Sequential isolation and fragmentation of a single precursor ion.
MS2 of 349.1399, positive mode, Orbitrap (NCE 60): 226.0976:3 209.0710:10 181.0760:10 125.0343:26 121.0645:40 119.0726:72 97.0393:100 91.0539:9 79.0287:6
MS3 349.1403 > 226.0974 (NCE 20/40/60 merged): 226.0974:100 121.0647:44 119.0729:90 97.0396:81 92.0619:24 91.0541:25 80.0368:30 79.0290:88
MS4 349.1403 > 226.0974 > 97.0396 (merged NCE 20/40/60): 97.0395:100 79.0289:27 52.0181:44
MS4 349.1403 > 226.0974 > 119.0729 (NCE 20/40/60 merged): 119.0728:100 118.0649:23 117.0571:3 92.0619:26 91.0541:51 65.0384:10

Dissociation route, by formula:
C18H17N6O2+ -(C5H5N3O)-> C13H12N3O+ -(C5H3N2O)-> C8H9N+
adduct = [M+H]+
formula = C18H16N6O2
smiles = O=C(NCc1cccc(CNC(=O)c2cnccn2)c1)c1cnccn1
